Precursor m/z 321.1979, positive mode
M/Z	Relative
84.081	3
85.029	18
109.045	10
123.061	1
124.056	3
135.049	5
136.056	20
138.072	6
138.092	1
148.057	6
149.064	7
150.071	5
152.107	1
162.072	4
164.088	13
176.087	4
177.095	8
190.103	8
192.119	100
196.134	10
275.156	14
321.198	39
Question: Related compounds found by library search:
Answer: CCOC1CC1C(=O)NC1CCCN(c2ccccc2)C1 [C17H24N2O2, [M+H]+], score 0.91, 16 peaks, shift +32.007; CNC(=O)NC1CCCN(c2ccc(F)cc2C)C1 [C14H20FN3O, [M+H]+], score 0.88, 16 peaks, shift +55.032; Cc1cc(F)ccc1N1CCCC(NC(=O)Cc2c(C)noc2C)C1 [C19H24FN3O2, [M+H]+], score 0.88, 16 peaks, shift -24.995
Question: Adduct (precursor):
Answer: [M+H]+
Question: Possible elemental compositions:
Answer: C15H26F2N2O3 (-1.6 ppm), C18H25FN2O2 (+1.9 ppm), C11H22F2N8O (+6.7 ppm); 18 CHNOPSFCl formulas within 10 ppm
Question: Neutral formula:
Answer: C18H25FN2O2
Question: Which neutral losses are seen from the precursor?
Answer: C2H6O (ethanol) to 275.156
Question: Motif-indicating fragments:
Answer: 109.045 = fluorobenzyl
Question: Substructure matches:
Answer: amide, aniline nitrogen, benzene ring, piperidine, aryl fluoride
Question: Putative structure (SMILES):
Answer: CCOC1CC1C(=O)NC1CCCN(c2ccc(F)cc2C)C1
Question: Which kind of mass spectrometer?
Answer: Bruker timsTOF Pro 2
Question: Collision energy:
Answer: 20/40/60 eV combined
Question: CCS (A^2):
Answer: 179.0
